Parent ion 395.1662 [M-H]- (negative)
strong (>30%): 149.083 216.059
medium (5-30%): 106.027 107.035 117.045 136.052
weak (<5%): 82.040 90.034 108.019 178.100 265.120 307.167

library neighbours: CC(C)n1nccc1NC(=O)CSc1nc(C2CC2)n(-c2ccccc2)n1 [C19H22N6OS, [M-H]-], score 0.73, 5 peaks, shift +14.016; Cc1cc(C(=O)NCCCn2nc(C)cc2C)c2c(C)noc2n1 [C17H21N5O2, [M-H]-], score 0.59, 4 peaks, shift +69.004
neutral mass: 396.1732
formula: C20H24N6OS
fragments: 216.059 C11H10N3S-; 136.052 C6H6N3O-; 108.019 C4H2N3O-; 82.040 C3H4N3-
smiles: CC(C)n1nccc1NC(=O)C(C)Sc1nc(C2CC2)n(-c2ccccc2)n1
instrument: Bruker timsTOF Pro 2
collision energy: 60 eV
ccs: 209.7
